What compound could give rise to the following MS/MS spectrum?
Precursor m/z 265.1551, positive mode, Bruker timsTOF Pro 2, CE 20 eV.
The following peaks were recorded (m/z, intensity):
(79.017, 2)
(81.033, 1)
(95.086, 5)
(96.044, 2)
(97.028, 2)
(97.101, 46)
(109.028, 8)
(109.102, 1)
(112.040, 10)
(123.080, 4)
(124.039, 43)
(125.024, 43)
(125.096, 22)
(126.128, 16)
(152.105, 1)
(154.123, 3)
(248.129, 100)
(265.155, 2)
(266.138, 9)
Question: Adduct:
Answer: [M+H]+
Question: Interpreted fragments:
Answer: 248.129 C14H18NO3+, 126.128 C8H16N+, 125.096 C8H13O+, 124.039 C6H6NO2+, 112.040 C5H6NO2+, 109.028 C6H5O2+, 97.101 C7H13+, 95.086 C7H11+
Question: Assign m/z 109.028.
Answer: C6H5O2+
Question: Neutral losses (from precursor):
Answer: H3N (ammonia) to 248.129
Question: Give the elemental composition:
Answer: C14H20N2O3
Question: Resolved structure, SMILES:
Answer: NC(=O)c1ccc(CNC(=O)C2CCCCCC2)o1
